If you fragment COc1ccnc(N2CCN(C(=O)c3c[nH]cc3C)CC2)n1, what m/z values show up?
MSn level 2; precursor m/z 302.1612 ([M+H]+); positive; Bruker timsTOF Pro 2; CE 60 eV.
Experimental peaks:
# S (above 30% of base peak)
108.045
# M (5-30%)
80.050,83.061,95.061,96.044,152.083
# W (below 5%)
78.034,93.045,111.056,124.087,137.059
CCS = 165.0
